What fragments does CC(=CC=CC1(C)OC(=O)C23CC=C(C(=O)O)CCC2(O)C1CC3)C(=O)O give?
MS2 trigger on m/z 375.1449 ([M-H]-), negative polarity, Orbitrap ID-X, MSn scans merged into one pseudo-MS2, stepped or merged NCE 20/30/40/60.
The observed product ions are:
over 30%: 153.0549 [C8H9O3-],109.0658 [C7H9O-],44.9976 [CHO2-]
5 to 30%: 375.1463,331.1538 [C19H23O5-],287.1648 [C18H23O3-],269.1543 [C18H21O2-],243.1748 [C17H23O-],225.1645,179.0553,177.0913 [C11H13O2-],154.0629 [C8H10O3-],121.1016 [C9H13-],119.0343,94.0424 [C6H6O-],89.0238,71.0132 [C3H3O2-],59.0132 [C2H3O2-]
up to 5%: 113.0237,101.0237
